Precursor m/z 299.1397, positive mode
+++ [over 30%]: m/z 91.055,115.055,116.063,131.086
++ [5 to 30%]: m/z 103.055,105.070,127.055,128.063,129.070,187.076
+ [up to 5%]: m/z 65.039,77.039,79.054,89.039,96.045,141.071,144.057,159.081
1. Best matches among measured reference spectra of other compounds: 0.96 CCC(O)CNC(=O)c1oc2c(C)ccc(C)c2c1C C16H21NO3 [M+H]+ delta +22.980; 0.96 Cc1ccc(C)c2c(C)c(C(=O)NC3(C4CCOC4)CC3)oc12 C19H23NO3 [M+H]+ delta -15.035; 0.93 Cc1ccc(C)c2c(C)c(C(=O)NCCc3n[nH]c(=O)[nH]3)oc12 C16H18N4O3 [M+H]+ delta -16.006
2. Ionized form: [M+H]+
3. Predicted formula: C17H18N2O3
4. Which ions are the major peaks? 187.076 C12H11O2+, 131.086 C10H11+, 129.070 C10H9+, 116.063 C9H8+, 115.055 C9H7+
5. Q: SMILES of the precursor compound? Cc1ccc(C)c2c(C)c(C(=O)NCCc3ccon3)oc12
6. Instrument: Bruker timsTOF Pro 2
7. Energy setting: 60 eV
8. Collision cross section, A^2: 171.7
